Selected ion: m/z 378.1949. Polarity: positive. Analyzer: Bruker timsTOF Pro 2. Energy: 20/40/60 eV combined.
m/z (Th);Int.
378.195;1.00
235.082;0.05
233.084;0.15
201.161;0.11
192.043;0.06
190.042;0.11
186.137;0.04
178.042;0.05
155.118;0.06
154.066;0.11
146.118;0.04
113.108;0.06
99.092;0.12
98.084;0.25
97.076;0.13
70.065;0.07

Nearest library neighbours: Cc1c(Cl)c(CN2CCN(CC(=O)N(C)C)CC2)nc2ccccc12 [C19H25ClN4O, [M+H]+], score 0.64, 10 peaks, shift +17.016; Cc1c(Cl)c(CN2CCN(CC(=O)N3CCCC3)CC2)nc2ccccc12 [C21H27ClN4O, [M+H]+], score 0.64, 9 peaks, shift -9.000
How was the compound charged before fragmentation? [M+H]+
Neutral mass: 377.1870
What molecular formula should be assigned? C20H28ClN3O2
Tentative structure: c1ccc2nc(CN3CCN(CC(O)COCC)CC3)c(Cl)c(C)c2c1
